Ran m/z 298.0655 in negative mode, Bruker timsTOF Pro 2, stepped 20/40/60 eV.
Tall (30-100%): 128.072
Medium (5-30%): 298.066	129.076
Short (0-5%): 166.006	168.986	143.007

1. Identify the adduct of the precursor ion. [M-H]-
2. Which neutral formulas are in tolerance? C14H15ClFNO3 (+1.1 ppm), C13H18NO3PS (-5.8 ppm), C8H15F5NO3P (+6.0 ppm), C7H12ClF2N7O2 (+6.3 ppm), C15H10FN3O3 (+7.2 ppm); 47 CHNOPSFCl formulas within 10 ppm
3. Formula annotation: C14H15ClFNO3
4. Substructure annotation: carboxylic acid, amide, benzene ring, pyrrolidine, aryl fluoride, aryl chloride
5. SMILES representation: CC1(C(=O)O)CCN(C(=O)Cc2c(F)cccc2Cl)C1
